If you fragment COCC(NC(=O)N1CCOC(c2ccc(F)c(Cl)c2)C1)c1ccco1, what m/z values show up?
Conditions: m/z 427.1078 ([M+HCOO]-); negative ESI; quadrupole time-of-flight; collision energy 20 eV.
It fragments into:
171.0015 14
194.0389 3
214.0440 100
381.1031 93
CCS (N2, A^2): 198.6
